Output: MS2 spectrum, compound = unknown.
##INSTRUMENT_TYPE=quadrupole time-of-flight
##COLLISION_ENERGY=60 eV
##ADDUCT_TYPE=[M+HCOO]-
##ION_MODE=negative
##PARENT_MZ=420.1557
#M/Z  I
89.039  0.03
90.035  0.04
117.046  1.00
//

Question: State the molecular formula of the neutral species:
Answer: C22H21N3O3
Question: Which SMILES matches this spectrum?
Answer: C12(C(=O)O)CC(C(=O)NCc3cccc(Cn4cnc5ccccc54)c3)(C1)C2
